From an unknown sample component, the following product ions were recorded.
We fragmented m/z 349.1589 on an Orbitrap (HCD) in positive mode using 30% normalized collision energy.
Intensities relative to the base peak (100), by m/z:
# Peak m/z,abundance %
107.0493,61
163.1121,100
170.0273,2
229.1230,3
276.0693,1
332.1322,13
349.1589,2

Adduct [M+H]+ -> M = 349.1589 - 1.0073 = 348.1516 Da
34 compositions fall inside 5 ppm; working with C18H24N2O3S (+2.5 ppm; RDBE 8).
Subformula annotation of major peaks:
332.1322 C18H22NO3S+, loss of ammonia (H3N)
163.1121 C11H15O+, loss of C7H10N2O2S
107.0493 C7H7O+, loss of C11H18N2O2S; hydroxybenzyl
Observed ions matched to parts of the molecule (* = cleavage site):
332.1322 *CCN1C(=O)SC(=CCCc2ccc(OCCCC)cc2)C1=O
163.1121 *Cc1ccc(OCCCC)cc1
Formula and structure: C18H24N2O3S; C(C)CCOc1ccc(CCC=C2SC(=O)N(CCN)C2=O)cc1
